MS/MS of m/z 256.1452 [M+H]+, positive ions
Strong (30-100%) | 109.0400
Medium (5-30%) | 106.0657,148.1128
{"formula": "C15H17N3O", "fragments": "148.1128 C10H14N+; 109.0400 C5H5N2O+; 106.0657 C7H8N+", "name": "1-(3-methyl-1H-pyrazole-5-carbonyl)-2,3,4,5-tetrahydro-1H-1-benzazepine", "smiles": "Cc1cc(C(=O)N2CCCCc3ccccc32)[nH]n1", "instrument": "Bruker timsTOF Pro 2", "collision_energy": "40 eV", "ccs": "154.4"}
